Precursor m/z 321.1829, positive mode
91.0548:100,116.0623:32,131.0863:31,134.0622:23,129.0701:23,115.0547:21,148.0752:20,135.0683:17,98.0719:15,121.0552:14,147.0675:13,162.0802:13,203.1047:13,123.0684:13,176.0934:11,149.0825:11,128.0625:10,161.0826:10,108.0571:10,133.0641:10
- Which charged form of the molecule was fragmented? [M+H]+
- Which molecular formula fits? C18H20N6
- Which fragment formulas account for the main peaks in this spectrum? 131.0863 C10H11+, 116.0623 C9H8+, 91.0548 C7H7+
- what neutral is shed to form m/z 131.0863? C8H10N6
- Identify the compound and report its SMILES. Cc1cc(N)n(-c2cc(N3CCCC3c3ccccc3)ncn2)n1
- Instrument: Bruker timsTOF Pro 2
- Energy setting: 60 eV
- CCS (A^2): 173.2
